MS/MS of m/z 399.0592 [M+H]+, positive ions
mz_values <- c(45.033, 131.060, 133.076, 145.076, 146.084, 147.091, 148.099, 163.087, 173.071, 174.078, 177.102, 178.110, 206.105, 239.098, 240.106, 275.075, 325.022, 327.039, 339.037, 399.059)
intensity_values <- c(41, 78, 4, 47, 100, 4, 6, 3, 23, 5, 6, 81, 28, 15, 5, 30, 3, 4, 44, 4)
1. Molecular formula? C17H16ClFN2O4S
2. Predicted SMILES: COCC(=O)N1CCc2c(NS(=O)(=O)c3cc(F)ccc3Cl)cccc21
3. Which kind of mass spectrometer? Orbitrap ID-X
4. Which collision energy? NCE 30%
